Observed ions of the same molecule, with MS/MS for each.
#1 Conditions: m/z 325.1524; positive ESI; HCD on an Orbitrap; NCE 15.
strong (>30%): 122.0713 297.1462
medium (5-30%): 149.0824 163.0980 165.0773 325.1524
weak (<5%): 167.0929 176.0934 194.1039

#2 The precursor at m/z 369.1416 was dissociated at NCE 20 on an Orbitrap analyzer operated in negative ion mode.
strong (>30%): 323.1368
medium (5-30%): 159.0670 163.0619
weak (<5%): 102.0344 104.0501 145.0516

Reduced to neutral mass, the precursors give 324.1451 from 325.1524 as [M+H]+, 324.1434 from 369.1416 as [M+HCOO]-.
Q: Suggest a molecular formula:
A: C15H16N8O
Q: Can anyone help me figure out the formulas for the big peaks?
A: from the [M+H]+ precursor, 176.0934 C8H10N5+, 165.0773 C7H9N4O+, 163.0980 C8H11N4+, 149.0824 C7H9N4+, 122.0713 C6H8N3+
Q: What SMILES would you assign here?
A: O=C(Cn1nnc(-c2ccccc2)n1)NC1CCc2ncnn2C1
